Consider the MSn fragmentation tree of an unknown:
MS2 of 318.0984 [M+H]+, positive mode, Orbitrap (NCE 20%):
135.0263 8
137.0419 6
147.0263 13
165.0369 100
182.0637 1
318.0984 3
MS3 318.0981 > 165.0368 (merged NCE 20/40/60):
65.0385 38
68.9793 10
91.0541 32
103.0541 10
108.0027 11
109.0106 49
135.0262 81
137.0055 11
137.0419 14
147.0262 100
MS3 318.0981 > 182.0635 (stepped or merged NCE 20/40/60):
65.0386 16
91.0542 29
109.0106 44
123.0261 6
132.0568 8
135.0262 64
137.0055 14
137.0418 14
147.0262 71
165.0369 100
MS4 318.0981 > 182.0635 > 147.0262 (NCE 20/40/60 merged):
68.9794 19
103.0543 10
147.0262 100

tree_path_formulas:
C17H20NOS2+ -(C8H11NS)-> C9H9OS+
C17H20NOS2+ -(C8H8S)-> C9H12NOS+ -(H5NO)-> C9H7S+
Provide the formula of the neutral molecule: C17H19NOS2. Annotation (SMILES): CCSc1ccccc1C(=O)NCC1(c2ccsc2)CC1.
